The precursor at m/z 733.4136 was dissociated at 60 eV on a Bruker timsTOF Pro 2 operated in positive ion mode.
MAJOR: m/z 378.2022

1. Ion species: [2M+Na]+
2. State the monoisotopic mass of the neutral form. 355.2121
3. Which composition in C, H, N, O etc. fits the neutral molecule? C18H25N7O
4. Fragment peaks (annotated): 378.2022 C18H25N7NaO+
